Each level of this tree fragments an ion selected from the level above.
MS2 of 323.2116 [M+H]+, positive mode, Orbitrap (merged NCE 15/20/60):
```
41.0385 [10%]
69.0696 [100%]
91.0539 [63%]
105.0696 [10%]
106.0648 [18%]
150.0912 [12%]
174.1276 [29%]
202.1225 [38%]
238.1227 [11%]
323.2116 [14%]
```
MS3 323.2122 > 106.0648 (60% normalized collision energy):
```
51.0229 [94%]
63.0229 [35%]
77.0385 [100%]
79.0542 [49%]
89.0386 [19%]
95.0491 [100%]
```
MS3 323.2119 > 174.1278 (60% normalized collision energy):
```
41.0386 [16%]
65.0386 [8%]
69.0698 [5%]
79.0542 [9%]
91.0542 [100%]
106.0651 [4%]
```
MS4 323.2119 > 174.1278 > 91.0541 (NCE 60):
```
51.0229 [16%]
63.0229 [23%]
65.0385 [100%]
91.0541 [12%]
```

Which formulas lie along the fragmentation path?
C21H27N2O+ -(C14H19NO)-> C7H8N+
C21H27N2O+ -(C9H11NO)-> C12H16N+ -(C5H9N)-> C7H7+
- Molecular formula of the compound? C21H26N2O
- Give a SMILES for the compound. CC(C1CC1)N(Cc1ccccc1)C(=O)CC(N)c1ccccc1
